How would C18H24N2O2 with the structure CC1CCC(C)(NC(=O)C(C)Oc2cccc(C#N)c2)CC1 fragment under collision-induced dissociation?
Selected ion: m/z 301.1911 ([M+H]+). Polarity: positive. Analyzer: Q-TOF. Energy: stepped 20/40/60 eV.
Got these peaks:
short [below 5%] at m/z 128.0503 [C9H6N+], 130.0407 [C9H6O+], 120.0457 [C7H6NO+].
medium [5-30%] at m/z 118.0658 [C8H8N+], 102.0345 [C7H4N+], 91.0550 [C7H7+], 111.1175 [C8H15+], 116.0503 [C8H6N+].
tall [above 30% of base peak] at m/z 146.0608 [C9H8NO+], 191.0825 [C10H11N2O2+].
